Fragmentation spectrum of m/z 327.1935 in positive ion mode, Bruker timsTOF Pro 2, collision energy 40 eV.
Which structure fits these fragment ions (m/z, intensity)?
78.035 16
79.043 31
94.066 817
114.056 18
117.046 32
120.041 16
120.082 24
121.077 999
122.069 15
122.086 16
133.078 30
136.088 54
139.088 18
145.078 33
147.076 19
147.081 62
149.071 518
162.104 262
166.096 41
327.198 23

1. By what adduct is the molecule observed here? [M+H]+
2. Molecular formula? C17H22N6O
3. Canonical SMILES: CN(C)c1cc(C(=O)N2CCCC(c3ccnc(N)n3)C2)ccn1
